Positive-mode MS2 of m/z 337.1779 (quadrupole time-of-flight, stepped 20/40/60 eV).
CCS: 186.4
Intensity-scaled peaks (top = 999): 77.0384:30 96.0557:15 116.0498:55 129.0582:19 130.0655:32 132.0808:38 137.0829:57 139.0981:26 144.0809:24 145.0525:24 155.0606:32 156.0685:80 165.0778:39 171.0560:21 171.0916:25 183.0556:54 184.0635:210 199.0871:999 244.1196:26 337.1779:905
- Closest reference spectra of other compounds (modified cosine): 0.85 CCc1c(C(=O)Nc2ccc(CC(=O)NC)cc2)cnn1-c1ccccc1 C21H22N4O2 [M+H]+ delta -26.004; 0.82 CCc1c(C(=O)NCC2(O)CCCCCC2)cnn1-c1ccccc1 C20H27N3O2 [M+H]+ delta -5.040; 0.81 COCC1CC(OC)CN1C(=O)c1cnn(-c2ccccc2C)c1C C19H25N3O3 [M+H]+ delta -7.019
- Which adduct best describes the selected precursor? [M+H]+
- MolecularFormula: C18H20N6O
- Which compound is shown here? 5-ethyl-4-{3-methyl-5H,6H,7H,8H-[1,2,4]triazolo[4,3-a]pyrazine-7-carbonyl}-1-phenyl-1H-pyrazole
- Compound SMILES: CCc1c(C(=O)N2CCn3c(C)nnc3C2)cnn1-c1ccccc1
